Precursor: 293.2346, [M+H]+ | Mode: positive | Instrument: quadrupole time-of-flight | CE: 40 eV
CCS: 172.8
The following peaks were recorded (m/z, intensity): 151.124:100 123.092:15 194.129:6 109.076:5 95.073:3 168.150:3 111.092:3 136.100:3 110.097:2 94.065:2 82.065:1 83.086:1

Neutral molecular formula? C16H28N4O
Best-matching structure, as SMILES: Cc1nn(C)c(C)c1CC(C)NC(=O)NC1CCCC1C
